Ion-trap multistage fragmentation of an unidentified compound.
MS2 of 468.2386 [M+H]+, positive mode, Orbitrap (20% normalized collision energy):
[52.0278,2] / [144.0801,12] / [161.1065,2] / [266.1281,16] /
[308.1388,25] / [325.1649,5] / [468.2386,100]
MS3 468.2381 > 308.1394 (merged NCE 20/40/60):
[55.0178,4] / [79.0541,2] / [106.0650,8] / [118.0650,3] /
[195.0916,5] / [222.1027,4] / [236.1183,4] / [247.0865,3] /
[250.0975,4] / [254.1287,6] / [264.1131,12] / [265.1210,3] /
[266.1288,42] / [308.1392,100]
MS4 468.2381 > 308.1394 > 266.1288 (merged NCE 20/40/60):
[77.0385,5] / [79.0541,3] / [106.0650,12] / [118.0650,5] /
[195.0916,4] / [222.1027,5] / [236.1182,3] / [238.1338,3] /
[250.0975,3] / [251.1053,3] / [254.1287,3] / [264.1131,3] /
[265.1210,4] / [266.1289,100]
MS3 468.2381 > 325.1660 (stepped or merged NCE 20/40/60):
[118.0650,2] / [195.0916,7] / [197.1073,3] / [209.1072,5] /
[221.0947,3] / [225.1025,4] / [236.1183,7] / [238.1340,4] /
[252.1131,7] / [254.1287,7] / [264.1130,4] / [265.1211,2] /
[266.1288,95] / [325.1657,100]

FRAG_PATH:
C28H30N5O2+ -(C10H12N2)-> C18H18N3O2+ -(C2H2O)-> C16H16N3O+
C28H30N5O2+ -(C10H9N)-> C18H21N4O2+
Question: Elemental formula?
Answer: C28H29N5O2
Question: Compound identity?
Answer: N-[2-(1H-INDOL-3-YL)ETHYL]-3-{6-METHOXY-3,4-DIMETHYL-1-PHENYL-1H-PYRAZOLO[3,4-B]PYRIDIN-5-YL}PROPANAMIDE
Question: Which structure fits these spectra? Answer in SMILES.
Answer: COc1nc2c(c(C)nn2-c2ccccc2)c(C)c1CCC(=O)NCCc1c[nH]c2ccccc12
